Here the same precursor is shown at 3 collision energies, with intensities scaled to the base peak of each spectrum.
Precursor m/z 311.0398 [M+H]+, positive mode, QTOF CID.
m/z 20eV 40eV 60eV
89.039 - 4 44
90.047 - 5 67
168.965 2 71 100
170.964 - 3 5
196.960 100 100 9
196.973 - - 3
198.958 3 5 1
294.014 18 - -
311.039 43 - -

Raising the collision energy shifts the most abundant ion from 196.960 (C8H6BrO+) to 168.965 (C7H6Br+).
FRAGMENTS	294.014 C13H13BrNO2+, 196.960 C8H6BrO+, 168.965 C7H6Br+, 90.047 C7H6+, 89.039 C7H5+
FORMULA	C13H15BrN2O2
SMILES	Cc1cc(Br)cc(C(=O)N2CCC(C(N)=O)C2)c1
